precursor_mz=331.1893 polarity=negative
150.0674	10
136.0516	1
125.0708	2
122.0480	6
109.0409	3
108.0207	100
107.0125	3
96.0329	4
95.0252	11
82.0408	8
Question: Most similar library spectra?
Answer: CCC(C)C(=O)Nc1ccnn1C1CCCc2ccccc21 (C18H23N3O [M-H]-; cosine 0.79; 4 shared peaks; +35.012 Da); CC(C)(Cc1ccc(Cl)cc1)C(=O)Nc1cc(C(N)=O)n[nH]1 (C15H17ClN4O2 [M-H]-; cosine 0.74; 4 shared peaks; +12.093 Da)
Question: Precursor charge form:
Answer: [M-H]-
Question: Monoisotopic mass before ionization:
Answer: 332.1961
Question: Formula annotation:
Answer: C16H24N6O2
Question: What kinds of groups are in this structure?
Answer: urea, piperidine, pyrazole
Question: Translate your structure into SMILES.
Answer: N1(C(=O)Nc2ccnn2C(C)(C)C)CCC(c2nc(C)no2)CC1
Question: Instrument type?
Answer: Bruker timsTOF Pro 2
Question: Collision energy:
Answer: 60 eV
Question: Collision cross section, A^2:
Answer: 188.3
